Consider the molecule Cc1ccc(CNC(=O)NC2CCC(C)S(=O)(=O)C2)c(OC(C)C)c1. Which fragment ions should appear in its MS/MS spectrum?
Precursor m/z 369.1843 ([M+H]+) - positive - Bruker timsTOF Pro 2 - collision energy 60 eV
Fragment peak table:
large (30-100%): 121.066 [C8H9O+] | medium (5-30%): 77.040 [C6H5+],91.055 [C7H7+],93.071 [C7H9+] | small (0-5%): 103.055 [C8H7+],105.071 [C8H9+]
Collision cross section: 260.1
